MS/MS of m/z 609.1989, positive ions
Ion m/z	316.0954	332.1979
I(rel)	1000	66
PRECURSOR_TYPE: [2M+Na]+. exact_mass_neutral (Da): 293.1052. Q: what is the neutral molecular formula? C18H15NO3. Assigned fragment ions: 316.0954 C18H15NNaO3+. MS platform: Bruker timsTOF Pro 2. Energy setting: 20/40/60 eV combined. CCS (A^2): 221.4.
